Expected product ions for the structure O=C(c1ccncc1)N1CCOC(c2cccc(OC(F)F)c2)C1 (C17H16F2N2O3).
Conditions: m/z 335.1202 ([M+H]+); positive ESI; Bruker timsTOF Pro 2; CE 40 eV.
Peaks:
**major (above 30% of base peak)** 79.042, 80.049, 106.029, 121.077, 182.061, 196.077, 205.077, 206.069
CCS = 172.2
